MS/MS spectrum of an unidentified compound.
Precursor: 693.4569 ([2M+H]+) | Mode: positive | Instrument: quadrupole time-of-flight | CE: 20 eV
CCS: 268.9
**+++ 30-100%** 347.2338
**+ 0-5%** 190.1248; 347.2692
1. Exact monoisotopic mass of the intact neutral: 346.2256
2. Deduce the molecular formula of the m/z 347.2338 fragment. C20H31N2O3+
3. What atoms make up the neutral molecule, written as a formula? C20H30N2O3
4. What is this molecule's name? 4-hydroxy-N-methyl-N-{[(2S,3S)-4-methyl-3-phenylmorpholin-2-yl]methyl}cyclohexane-1-carboxamide
5. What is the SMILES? C1CC(C(=O)N(C)CC2OCCN(C)C2c2ccccc2)CCC1O
